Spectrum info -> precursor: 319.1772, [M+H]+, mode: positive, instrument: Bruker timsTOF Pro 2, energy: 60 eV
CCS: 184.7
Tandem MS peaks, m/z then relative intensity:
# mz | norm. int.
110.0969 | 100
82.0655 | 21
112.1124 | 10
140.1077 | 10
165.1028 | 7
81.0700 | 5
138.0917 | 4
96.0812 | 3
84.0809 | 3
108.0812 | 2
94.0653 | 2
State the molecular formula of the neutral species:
C16H22N4O3
What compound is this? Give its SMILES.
Cc1noc(C)c1Cc1nc(C2CN3CCCCC3CO2)no1
